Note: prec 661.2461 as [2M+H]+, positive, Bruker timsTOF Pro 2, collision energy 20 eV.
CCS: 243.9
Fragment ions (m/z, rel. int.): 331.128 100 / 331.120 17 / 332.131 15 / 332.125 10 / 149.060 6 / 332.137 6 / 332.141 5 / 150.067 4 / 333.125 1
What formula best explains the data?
C15H17F3N2O3
Annotation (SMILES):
COc1cc(C(=O)N2CC(C(N)=O)C(C(F)(F)F)C2)ccc1C
